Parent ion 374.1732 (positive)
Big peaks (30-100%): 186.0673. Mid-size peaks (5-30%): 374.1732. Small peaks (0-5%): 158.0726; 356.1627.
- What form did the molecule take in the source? [M+H]+
- What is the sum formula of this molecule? C20H19N7O
- Degree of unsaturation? 15
- Please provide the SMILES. CCc1n[nH]c(-c2ccccc2NC(=O)c2ccc(-c3nnc(C)[nH]3)cc2)n1
- MS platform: Bruker timsTOF Pro 2
- CE: 20 eV
- Collision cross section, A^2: 197.8
